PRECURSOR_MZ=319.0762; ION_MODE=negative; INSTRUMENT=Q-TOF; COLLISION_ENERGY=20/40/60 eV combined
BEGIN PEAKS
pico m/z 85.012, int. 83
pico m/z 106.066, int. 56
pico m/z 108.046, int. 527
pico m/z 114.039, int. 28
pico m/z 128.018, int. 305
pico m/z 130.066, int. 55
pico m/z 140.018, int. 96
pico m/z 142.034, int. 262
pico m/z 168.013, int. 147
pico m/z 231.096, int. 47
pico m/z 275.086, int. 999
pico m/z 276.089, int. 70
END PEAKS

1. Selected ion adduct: [M-H]-
2. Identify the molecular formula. C15H16N2O4S
3. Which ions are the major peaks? 275.086 C14H15N2O2S-; 231.096 C13H15N2S-; 168.013 C7H6NO2S-; 142.034 C6H8NOS-; 140.018 C6H6NOS-; 130.066 C9H8N-; 128.018 C5H6NOS-; 106.066 C7H8N-
4. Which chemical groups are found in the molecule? carboxylic acid; amide; benzene ring; thiazole
5. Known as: 2-{2-[2-(4,5-dimethyl-2-oxo-2,3-dihydro-1,3-thiazol-3-yl)acetamido]phenyl}acetic acid
6. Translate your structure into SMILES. Cc1sc(=O)n(CC(=O)Nc2ccccc2CC(=O)O)c1C
